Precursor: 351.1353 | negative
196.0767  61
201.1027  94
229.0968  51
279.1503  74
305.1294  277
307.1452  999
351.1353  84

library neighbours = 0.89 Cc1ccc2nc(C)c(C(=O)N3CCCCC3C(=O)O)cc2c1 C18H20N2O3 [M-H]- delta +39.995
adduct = [M-H]-
neutral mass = 352.1423
candidate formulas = C20H20N2O4 (+0.8 ppm), C12H24N4O6S (+2.6 ppm), C16H24F3O3P (+3.0 ppm); 36 CHNOPSFCl formulas within 5 ppm
formula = C20H20N2O4
fragments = 307.1452 C19H19N2O2-, 305.1294 C19H17N2O2-, 201.1027 C12H13N2O-
neutral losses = CO2 (carbon dioxide) to 307.1452, CH2O2 (formic acid (or H2O + CO)) to 305.1294
smiles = O=C(O)c1cccc(C(=O)Nc2cccc(C(=O)N3CCCCC3)c2)c1
instrument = Orbitrap ID-X
collision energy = 30% (normalized)
